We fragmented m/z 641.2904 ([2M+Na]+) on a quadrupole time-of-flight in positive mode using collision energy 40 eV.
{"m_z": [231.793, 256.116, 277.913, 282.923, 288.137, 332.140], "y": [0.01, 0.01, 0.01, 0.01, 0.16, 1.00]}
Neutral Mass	309.1511
Formula	C15H23N3O2S
Fragments	332.140 C15H23N3NaO2S+
